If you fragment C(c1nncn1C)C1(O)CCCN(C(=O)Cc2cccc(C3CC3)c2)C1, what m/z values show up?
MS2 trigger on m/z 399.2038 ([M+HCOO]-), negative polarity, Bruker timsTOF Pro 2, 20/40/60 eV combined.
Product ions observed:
117.034 15 = C8H5O-
166.099 15 = C8H12N3O-
185.129 47
256.134 100 = C16H18NO2-
296.180 15
356.088 8
CCS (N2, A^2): 207.7
